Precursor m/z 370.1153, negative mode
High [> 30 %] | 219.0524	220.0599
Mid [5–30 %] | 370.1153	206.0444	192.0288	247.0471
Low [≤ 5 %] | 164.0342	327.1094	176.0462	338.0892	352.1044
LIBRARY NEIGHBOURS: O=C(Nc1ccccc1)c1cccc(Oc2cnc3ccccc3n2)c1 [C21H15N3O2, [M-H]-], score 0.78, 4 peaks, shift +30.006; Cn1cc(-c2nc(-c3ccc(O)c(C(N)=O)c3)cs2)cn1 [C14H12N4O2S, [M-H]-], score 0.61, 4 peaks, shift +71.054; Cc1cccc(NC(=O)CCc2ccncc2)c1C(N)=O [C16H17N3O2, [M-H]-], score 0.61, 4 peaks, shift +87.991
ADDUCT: [M-H]-
NEUTRAL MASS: 371.1230
CANDIDATE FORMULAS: C17H17N5O5 (-1.1 ppm), C18H21N5S2 (-3.4 ppm), C15H22N3O6P (-5.5 ppm), C12H18ClF4N7 (-6.1 ppm), C9H17F3N9O2P (+8.3 ppm); 97 CHNOPSFCl formulas within 10 ppm
FORMULA: C17H17N5O5
FRAGMENTS: 247.0471 C10H7N4O4-; 219.0524 C9H7N4O3-; 176.0462 C8H6N3O2-
SMILES: C(=O)(CCc1nc2c(=O)[nH]c(=O)n(C)c2nc1O)Nc1ccccc1OC
INSTRUMENT: Bruker timsTOF Pro 2
COLLISION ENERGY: 40 eV
CCS: 185.3
